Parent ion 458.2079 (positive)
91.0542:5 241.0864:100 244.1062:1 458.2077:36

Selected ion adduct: [M+H]+. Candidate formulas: C20H32F4NO4P (+0.3 ppm), C27H27N3O4 (+1.0 ppm), C24H31N3O4S (-6.4 ppm), C14H32N7O8P (-9.6 ppm); 173 CHNOPSFCl formulas within 10 ppm. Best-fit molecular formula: C27H27N3O4. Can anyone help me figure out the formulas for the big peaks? 241.0864 C15H13O3+, 91.0542 C7H7+. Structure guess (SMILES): COc1cc(C(=O)N2CCC(n3c(=O)[nH]c4ccccc43)CC2)ccc1OCc1ccccc1. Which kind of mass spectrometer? Bruker timsTOF Pro 2. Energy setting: 20 eV. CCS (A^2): 219.8.
